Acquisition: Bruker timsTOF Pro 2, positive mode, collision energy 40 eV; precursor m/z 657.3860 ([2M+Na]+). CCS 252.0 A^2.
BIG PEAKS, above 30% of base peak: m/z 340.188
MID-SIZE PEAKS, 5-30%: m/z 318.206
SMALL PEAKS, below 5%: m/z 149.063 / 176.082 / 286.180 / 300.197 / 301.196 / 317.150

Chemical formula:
C19H27NO3
Precursor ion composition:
C38H54N2NaO6+
Interpreted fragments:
340.188 C19H27NNaO3+, 300.197 C19H26NO2+
Predicted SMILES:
C1CCCC(C2CCCN2C(=O)c2ccccc2COC)C1O
Which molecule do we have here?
2-{1-[2-(methoxymethyl)benzoyl]pyrrolidin-2-yl}cyclohexan-1-ol
